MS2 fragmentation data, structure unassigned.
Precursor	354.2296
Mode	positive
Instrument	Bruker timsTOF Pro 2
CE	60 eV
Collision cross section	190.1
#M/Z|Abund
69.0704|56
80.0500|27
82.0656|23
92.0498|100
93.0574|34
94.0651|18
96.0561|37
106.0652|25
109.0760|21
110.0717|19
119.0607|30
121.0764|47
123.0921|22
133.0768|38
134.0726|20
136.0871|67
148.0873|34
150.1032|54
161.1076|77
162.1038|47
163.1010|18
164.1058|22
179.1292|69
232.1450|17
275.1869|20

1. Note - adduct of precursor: [M+H]+
2. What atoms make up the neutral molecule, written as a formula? C20H27N5O
3. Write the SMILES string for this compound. O=C(Nc1c[nH]nc1C1CCCN(Cc2ccccn2)C1)C1CCCC1
